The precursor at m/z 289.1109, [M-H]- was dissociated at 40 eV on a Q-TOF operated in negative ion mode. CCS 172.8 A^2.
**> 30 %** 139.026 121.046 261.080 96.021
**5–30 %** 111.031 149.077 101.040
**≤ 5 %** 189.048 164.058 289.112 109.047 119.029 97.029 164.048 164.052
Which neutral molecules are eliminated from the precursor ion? C2H4 (ethylene) to 261.080. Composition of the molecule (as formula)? C14H15FN4O2. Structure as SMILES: O=C(NCc1n[nH]c(=O)[nH]1)C1(c2cccc(F)c2)CCC1.
